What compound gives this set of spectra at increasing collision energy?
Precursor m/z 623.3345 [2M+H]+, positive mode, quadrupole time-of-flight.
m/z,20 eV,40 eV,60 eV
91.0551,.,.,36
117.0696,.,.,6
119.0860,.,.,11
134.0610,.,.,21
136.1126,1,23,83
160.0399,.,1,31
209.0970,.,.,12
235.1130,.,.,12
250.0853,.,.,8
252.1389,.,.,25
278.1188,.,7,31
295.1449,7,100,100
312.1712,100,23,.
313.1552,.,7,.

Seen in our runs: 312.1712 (C18H22N3O2+) tops the low-energy scan, 295.1449 (C18H19N2O2+) tops the high-energy scan.
{"formula": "C18H21N3O2", "smiles": "NC(=O)c1cccc(CNC(=O)NCCCc2ccccc2)c1"}
